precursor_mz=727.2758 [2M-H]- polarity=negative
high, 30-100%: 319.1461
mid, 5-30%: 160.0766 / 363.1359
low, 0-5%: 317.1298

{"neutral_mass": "364.1423", "formula": "C21H20N2O4", "smiles": "O=C1CCCc2cc(C(=O)N3CCc4ccccc4C3C(=O)O)ccc2N1", "instrument": "Bruker timsTOF Pro 2", "collision_energy": "stepped 20/40/60 eV", "ccs": "260.9"}
